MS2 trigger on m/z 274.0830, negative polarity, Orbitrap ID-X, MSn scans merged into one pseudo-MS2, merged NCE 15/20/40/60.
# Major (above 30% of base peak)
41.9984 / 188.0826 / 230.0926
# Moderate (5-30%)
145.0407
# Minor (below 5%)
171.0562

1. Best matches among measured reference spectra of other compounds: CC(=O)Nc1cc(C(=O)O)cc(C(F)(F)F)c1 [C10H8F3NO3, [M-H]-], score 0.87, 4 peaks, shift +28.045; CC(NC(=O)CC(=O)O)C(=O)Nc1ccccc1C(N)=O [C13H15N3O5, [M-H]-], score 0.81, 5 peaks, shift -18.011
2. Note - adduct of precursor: [M-H]-
3. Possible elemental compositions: C13H13N3O4 (-1.2 ppm), C6H19ClN5O3P (-4.1 ppm), C8H16F3N3O2S (-4.6 ppm); 11 CHNOPSFCl formulas within 5 ppm
4. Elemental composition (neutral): C13H13N3O4
5. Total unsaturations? 9
6. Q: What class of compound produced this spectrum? Organoheterocyclic compounds > Diazanaphthalenes > Benzodiazines
7. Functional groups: carboxylic acid; amide; benzene ring; pyrimidine
8. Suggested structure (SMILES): CC(NC(=O)CC(=O)O)c1nc(=O)c2ccccc2[nH]1
